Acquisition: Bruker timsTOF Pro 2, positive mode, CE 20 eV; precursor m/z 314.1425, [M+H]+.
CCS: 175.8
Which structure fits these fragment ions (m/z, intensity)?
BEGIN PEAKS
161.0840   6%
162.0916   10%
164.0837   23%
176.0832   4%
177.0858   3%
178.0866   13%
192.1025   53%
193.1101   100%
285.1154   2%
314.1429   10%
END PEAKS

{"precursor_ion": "C15H24NO4S+", "fragments": "193.1101 C11H15NO2+; 192.1025 C11H14NO2+; 178.0866 C10H12NO2+; 164.0837 C10H12O2+; 162.0916 C10H12NO+", "formula": "C15H23NO4S", "rdbe": "5", "groups": "methoxy, sulfonamide, benzene ring", "smiles": "CCCCS(=O)(=O)N1CCc2cc(OC)c(OC)cc2C1", "name": "2-(butane-1-sulfonyl)-6,7-dimethoxy-1,2,3,4-tetrahydroisoquinoline"}
